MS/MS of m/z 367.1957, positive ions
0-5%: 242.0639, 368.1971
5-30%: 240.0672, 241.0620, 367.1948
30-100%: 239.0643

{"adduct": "[M+H]+", "neutral_mass": "366.1878", "formula": "C21H26N4S", "smiles": "c1ccccc1-n1cc(CNC2CCN(CC)CC2)c(-c2cccs2)n1", "instrument": "Bruker timsTOF Pro 2", "collision_energy": "20 eV", "ccs": "188.0"}
